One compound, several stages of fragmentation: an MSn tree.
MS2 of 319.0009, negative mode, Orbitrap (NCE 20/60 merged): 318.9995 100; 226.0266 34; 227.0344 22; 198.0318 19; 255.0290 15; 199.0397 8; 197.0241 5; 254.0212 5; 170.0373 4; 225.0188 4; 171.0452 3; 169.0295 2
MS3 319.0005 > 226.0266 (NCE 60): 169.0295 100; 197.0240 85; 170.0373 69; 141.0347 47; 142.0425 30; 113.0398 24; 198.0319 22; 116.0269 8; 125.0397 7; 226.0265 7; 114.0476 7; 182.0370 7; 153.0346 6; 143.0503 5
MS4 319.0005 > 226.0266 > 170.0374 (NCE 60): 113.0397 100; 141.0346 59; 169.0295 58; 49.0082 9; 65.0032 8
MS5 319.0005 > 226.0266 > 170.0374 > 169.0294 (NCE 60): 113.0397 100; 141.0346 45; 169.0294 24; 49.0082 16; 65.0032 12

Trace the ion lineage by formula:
C15H8ClO6- -(C2H2ClO2)-> C13H6O4- -(C2O2)-> C11H6O2- -(H)-> C11H5O2-
Adduct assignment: [M-H]-. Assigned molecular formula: C15H9ClO6. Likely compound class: Benzenoids > Anthracenes > Anthraquinones. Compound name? 2-Chloro-1,3,8-trihydroxy-6-(hydroxymethyl)anthraquinone. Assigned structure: O=C1c2cc(CO)cc(O)c2C(=O)c2c1cc(O)c(Cl)c2O.
